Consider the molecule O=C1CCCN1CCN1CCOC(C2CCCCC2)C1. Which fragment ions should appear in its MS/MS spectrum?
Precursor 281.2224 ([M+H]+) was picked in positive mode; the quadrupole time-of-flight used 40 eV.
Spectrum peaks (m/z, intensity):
112.0761  100%; 84.0808  7%; 69.0334  5%
